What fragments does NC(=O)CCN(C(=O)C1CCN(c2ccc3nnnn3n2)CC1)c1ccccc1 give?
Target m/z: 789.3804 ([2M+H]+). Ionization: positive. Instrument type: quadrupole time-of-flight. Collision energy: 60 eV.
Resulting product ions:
intense | 120.082, 147.093
moderate | 106.066, 148.075, 166.105, 175.086, 175.092, 175.100, 188.107, 274.155
faint | 82.066, 130.064
